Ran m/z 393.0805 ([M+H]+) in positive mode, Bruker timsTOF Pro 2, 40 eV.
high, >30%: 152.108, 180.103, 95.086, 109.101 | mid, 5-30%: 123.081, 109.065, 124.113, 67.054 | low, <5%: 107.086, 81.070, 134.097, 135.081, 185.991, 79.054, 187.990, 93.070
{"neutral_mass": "392.0736", "fragments": "180.103 C10H14NO2+; 152.108 C9H14NO+; 123.081 C8H11O+; 109.101 C8H13+; 95.086 C7H11+", "formula": "C18H21BrN2O3", "rdbe": "9", "groups": "amide; imide; benzene ring; aryl bromide", "smiles": "Cc1ccc(NC(=O)CN2C(=O)CC3(CCCCC3)C2=O)cc1Br"}
